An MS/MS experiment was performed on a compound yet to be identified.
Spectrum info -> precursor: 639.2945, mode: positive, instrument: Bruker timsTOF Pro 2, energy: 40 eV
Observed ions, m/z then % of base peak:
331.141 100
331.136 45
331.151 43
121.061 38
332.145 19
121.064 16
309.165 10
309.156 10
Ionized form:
[2M+Na]+
Composition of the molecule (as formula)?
C19H20N2O2
Suggested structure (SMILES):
O=C(NC1CCOC1c1cccnc1)c1ccc2c(c1)CCC2
